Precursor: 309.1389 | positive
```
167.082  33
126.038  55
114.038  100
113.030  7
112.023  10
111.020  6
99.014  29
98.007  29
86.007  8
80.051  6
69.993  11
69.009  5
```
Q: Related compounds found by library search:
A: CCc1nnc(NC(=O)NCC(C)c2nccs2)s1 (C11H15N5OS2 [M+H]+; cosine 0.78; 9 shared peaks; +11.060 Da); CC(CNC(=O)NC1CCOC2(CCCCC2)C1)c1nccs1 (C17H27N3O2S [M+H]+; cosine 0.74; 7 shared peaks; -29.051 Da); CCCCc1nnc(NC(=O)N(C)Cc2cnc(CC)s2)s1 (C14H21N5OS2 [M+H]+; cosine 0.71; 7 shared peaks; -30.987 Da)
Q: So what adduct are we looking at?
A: [M+H]+
Q: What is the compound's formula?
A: C14H20N4O2S
Q: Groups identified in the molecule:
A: urea, thiazole
Q: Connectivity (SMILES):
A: CC(CNC(=O)Nc1cc(C(C)(C)C)on1)c1nccs1
Q: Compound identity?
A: 3-(5-tert-butyl-1,2-oxazol-3-yl)-1-[2-(1,3-thiazol-2-yl)propyl]urea
Q: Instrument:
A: Bruker timsTOF Pro 2
Q: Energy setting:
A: 60 eV
Q: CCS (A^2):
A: 178.6
